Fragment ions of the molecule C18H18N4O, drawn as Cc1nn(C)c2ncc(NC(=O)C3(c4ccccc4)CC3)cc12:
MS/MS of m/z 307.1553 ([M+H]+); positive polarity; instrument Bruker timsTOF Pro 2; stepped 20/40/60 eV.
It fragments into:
<pre>
307.156 (1000) [C18H19N4O+]
117.070 (197) [C9H9+]
115.055 (175) [C9H7+]
189.078 (138) [C9H9N4O+]
163.098 (95) [C8H11N4+]
91.055 (76) [C7H7+]
162.090 (67) [C10H12NO+]
279.160 (36) [C17H19N4+]
161.083 (33) [C8H9N4+]
120.056 (32)
148.075 (31) [C9H10NO+]
134.072 (28) [C7H8N3+]
</pre>
CCS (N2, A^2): 178.8
